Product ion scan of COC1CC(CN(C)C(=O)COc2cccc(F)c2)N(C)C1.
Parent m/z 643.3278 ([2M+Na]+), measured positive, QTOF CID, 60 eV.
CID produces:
#mass/charge,rel_int %
221.1272,22
199.1450,100
181.1335,3
Collision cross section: 224.7
